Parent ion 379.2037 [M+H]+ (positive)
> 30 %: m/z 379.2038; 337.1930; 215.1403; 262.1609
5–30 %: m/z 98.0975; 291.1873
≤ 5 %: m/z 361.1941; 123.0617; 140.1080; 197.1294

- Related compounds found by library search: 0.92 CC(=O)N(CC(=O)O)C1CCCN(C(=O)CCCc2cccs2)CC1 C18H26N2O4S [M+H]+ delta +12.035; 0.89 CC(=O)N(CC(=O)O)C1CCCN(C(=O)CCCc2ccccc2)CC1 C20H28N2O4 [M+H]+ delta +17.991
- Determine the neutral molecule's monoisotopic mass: 378.1955
- Top-ranked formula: C20H27FN2O4
- Losses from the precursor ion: C2H2O (ketene) to 337.1930
- SMILES: CC(=O)N(CC(=O)O)C1CCCN(C(=O)CC(C)c2ccccc2F)CC1
- MS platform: Bruker timsTOF Pro 2
- Energy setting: 20 eV
- CCS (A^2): 186.4
